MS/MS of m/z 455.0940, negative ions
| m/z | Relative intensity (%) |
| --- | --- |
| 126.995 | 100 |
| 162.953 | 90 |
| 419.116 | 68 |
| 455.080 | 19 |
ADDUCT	[M+Cl]-
CANDIDATE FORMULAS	C15H23ClFN6O3P (+1.0 ppm), C24H21ClN2O3 (+1.3 ppm), C19H22Cl2N6O (+3.3 ppm), C14H27ClF2N4O2S2 (+3.3 ppm), C15H26F2O9S (-4.7 ppm); 109 CHNOPSFCl formulas within 5 ppm
FORMULA	C24H21ClN2O3
NEUTRAL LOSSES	ClH (hydrogen chloride) to 419.116
GROUPS	amide, benzene ring, aryl chloride
SMILES	c1(C(=O)N2CCCc3ccc(NC(=O)COc4ccc(Cl)cc4)cc32)ccccc1
INSTRUMENT	Orbitrap ID-X
COLLISION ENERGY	stepped or merged NCE 15/20/60
